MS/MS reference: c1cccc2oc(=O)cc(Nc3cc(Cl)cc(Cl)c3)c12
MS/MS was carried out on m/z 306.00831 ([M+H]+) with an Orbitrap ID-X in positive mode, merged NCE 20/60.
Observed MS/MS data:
m/z       Intensity annotation
306.00840 1.000     C15H10Cl2NO2+
91.05400  0.181
159.97168 0.117     C6H4Cl2N+
187.96685 0.071
183.97182 0.065
243.04499 0.062     C14H10ClNO+
278.01463 0.053     C14H10Cl2NO+
263.99838 0.051
121.02832 0.050
211.96695 0.034
208.07630 0.031     C14H10NO+
227.05027 0.031     C14H10ClN+
229.97755 0.025
156.96059 0.023
270.03274 0.021     C15H9ClNO2+
180.08102 0.021
